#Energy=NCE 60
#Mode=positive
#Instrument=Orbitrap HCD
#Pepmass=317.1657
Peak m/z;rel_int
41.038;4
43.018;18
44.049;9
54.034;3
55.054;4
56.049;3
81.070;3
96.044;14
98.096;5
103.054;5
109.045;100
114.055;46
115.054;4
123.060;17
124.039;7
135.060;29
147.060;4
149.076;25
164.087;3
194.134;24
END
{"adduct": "[M+H]+", "formula": "C18H21FN2O2", "smiles": "Cc1cc(CC(=O)N2CCCC(c3ccc(F)cc3)CC2)no1"}
